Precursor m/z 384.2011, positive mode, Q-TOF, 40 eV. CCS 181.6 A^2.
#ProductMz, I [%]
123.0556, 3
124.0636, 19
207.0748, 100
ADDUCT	[M+H]+
NEUTRAL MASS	383.1933
FORMULA	C18H24F3N5O
SMILES	Cc1nn(C)c(OCC(F)(F)F)c1CN1CCC(CNc2ccccn2)C1
NAME	N-[(1-{[1,3-dimethyl-5-(2,2,2-trifluoroethoxy)-1H-pyrazol-4-yl]methyl}pyrrolidin-3-yl)methyl]pyridin-2-amine
